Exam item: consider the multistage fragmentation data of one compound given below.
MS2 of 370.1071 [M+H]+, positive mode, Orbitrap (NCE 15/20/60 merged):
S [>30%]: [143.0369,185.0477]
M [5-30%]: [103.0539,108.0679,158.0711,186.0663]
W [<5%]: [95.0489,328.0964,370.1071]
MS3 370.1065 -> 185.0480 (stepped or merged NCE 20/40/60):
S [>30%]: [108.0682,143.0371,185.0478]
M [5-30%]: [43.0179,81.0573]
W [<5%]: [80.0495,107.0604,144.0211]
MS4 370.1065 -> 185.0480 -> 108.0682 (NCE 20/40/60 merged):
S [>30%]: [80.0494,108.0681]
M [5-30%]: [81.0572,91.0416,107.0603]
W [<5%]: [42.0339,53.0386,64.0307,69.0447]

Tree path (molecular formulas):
C18H17ClN5O2+ -(C10H7N3O)-> C8H10ClN2O+
Q: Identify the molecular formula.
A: C18H16ClN5O2
Q: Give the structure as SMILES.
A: CC(=O)Nc1cc(NC(=O)Cc2cnn(-c3ccccc3)n2)ccc1Cl
